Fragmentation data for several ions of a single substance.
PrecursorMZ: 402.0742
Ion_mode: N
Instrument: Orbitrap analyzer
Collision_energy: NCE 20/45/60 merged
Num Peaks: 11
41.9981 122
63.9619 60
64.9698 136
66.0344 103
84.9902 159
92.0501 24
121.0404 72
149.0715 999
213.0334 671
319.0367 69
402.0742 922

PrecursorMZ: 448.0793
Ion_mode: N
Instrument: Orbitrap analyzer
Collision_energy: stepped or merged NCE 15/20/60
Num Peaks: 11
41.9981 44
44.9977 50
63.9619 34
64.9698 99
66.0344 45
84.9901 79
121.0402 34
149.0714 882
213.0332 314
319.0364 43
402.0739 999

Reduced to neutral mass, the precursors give 403.0815 from 402.0742 as [M-H]-, 403.0811 from 448.0793 as [M+HCOO]-.
formula	C16H16F3N3O4S
fragments	from the [M-H]- precursor, 213.0334 C8H9N2O3S-; 149.0715 C8H9N2O-; 84.9902 CF3O-; 64.9698 HO2S-; 41.9981 CNO-
smiles	O=C1NCCCn2cc(S(=O)(=O)NCc3ccc(OC(F)(F)F)cc3)cc21
name	1-OXO-N-{[4-(TRIFLUOROMETHOXY)PHENYL]METHYL}-1H,2H,3H,4H,5H-PYRROLO[1,2-A][1,4]DIAZEPINE-8-SULFONAMIDE
